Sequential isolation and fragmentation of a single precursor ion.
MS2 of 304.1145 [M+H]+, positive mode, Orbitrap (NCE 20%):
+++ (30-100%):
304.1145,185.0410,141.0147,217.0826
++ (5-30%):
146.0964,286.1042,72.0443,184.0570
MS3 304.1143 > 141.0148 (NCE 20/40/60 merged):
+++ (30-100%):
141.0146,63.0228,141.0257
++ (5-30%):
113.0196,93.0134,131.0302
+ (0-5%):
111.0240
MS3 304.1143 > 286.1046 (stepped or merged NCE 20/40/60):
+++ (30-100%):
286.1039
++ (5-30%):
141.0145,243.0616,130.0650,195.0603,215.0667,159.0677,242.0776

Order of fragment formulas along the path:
C17H16F2NO2+ -(C10H13NO)-> C7H3F2O+
C17H16F2NO2+ -(H2O)-> C17H14F2NO+
{"formula": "C17H15F2NO2", "smiles": "O=C(c1c(F)cccc1F)N1CCOC(c2ccccc2)C1"}
